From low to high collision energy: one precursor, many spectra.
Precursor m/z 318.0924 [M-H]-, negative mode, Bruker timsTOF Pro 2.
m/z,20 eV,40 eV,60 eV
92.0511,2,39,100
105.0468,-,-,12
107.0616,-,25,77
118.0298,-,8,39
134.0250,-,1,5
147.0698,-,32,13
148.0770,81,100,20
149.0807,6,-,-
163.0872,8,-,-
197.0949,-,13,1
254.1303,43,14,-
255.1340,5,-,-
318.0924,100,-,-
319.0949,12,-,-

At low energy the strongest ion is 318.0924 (C15H16N3O3S-), but at high energy 92.0511 (C6H6N-) outgrows it.
FRAGMENTS: 148.0770 C9H10NO-; 147.0698 C9H9NO-; 118.0298 C7H4NO-; 107.0616 C6H7N2-; 105.0468 C6H5N2-; 92.0511 C6H6N-
FORMULA: C15H17N3O3S
SMILES: CCC(=O)Nc1ccc(S(=O)(=O)Nc2ccc(C)cn2)cc1
NAME: N-{4-[(5-methylpyridin-2-yl)sulfamoyl]phenyl}propanamide
